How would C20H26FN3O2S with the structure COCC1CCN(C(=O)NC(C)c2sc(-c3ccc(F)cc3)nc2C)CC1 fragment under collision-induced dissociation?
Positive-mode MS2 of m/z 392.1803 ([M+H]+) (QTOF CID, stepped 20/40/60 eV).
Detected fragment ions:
{{122.041, 3} / {130.123, 2} / {156.103, 3} / {193.037, 5} / {194.045, 14} / {219.040, 9} / {220.058, 38} / {221.066, 10} / {263.066, 100} / {392.181, 73}}
Collision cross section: 200.5
